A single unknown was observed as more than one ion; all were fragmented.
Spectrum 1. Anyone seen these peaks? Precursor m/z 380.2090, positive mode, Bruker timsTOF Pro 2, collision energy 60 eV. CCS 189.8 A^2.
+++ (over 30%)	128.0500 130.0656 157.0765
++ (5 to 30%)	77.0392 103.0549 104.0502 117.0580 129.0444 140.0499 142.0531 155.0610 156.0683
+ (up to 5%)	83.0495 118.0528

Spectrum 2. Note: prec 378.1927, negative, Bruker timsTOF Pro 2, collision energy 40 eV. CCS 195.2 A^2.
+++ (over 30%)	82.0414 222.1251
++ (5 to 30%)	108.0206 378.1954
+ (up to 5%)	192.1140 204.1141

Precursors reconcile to 379.2017 from 380.2090 as [M+H]+; 379.2000 from 378.1927 as [M-H]-.
Which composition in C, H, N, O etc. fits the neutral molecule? C21H25N5O2. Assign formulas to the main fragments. from the [M+H]+ precursor, 157.0765 C10H9N2+, 156.0683 C10H8N2+, 142.0531 C9H6N2+, 128.0500 C9H6N+, 77.0392 C6H5+. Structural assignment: CC(C(=O)Nc1ccnn1Cc1cnn(-c2ccccc2)c1)C1CCOCC1. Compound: 2-(oxan-4-yl)-N-{1-[(1-phenyl-1H-pyrazol-4-yl)methyl]-1H-pyrazol-5-yl}propanamide.
